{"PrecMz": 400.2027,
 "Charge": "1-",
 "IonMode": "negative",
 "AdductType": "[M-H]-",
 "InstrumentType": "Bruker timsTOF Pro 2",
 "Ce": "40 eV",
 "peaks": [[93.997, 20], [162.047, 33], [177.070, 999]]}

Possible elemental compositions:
C17H31N5O4S (+0.8 ppm), C18H32FN5S2 (+4.1 ppm), C18H32N3O5P (+5.0 ppm); 75 CHNOPSFCl formulas within 10 ppm
What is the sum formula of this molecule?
C17H31N5O4S
What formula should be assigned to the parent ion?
C17H30N5O4S-
m/z 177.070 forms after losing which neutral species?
C11H17N3O2
Annotation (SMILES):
CS(=O)(=O)NC1CCCN(C(=O)NC2CCCN(C(=O)N3CCCC3)C2)C1
